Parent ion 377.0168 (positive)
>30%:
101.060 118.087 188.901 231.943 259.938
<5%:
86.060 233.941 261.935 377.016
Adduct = [M+H]+
Formula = C13H17BrN2O4S
Smiles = N(CCCC(=O)OC)C(=O)C(C)NC(=O)c1ccc(Br)s1
Instrument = Bruker timsTOF Pro 2
Collision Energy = 20 eV
Ccs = 180.2
